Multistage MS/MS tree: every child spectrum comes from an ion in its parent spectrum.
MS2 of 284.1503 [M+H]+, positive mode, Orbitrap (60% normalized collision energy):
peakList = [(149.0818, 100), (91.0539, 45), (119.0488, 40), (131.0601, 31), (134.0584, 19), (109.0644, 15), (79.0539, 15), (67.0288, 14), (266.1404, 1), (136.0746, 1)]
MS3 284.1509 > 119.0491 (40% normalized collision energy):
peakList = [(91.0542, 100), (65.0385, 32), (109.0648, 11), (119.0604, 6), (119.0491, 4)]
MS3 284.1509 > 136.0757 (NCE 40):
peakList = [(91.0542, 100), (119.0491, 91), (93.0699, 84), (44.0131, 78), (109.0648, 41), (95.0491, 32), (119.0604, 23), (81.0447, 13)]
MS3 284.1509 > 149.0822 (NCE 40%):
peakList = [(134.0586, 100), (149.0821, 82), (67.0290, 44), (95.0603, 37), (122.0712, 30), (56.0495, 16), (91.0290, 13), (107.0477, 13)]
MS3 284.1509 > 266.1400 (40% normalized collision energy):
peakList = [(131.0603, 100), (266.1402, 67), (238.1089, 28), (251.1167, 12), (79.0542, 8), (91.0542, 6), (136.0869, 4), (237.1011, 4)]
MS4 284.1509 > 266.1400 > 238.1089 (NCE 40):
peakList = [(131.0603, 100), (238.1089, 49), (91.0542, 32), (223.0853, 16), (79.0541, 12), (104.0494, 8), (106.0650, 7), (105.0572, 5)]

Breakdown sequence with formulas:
C15H18N5O+ -(C7H11N5)-> C8H7O+
C15H18N5O+ -(C7H8N4)-> C8H10NO+
C15H18N5O+ -(C8H9NO)-> C7H9N4+
C15H18N5O+ -(H2O)-> C15H16N5+ -(C2H4)-> C13H12N5+
{"formula": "C15H17N5O", "smiles": "CCc1nn(C)c2n[nH]c(NC(=O)c3ccc(C)cc3)c12"}
